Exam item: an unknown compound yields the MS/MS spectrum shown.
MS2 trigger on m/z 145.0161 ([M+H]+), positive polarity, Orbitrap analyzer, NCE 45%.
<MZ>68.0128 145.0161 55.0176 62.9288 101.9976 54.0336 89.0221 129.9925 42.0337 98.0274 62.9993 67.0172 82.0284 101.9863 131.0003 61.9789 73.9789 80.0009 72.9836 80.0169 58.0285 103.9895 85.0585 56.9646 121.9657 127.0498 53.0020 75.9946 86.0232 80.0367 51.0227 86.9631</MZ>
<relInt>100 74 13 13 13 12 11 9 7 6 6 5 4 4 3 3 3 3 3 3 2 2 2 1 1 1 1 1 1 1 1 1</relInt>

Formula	C5H5ClN2O
Smiles	COc1cnnc(Cl)c1
Name	3-CHLORO-5-METHOXYPYRIDAZINE
